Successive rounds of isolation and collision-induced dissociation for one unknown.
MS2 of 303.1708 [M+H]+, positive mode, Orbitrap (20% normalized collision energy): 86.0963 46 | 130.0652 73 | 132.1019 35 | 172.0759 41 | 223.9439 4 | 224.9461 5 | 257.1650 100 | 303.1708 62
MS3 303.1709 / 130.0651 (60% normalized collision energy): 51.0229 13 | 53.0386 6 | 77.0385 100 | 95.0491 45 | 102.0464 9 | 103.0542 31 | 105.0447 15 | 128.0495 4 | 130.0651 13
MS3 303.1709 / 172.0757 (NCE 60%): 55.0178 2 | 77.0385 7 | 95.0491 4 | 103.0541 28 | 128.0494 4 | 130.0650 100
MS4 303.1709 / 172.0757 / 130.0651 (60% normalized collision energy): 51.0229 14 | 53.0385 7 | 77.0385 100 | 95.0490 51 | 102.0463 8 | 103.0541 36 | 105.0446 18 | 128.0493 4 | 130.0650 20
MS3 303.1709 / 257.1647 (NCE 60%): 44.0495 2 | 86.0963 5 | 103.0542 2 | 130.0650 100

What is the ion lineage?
C17H23N2O3+, minus C8H15NO3 gives C9H8N+
C17H23N2O3+, minus C6H13NO2 gives C11H10NO+, minus C2H2O gives C9H8N+
C17H23N2O3+, minus CH2O2 gives C16H21N2O+
Provide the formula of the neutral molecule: C17H22N2O3
Best-matching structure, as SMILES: C(C(C)C)C(NC(=O)CCn1ccc2ccccc21)C(=O)O
